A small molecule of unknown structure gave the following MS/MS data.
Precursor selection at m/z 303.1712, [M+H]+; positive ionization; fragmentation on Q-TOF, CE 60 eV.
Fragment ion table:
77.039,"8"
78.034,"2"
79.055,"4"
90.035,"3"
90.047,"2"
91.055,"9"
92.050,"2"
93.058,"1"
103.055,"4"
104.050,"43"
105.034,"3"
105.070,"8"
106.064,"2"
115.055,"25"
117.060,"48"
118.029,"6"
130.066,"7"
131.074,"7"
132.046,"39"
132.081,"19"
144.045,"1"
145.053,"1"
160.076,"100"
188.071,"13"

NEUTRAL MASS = 302.1630
FORMULA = C17H22N2O3
RDBE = 8
GROUPS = amide, lactam, alcohol, benzene ring
SMILES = O=C(c1cccc(N2CCCC2=O)c1)N1CCCC(O)CC1
NAME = 1-[3-(4-hydroxyazepane-1-carbonyl)phenyl]pyrrolidin-2-one
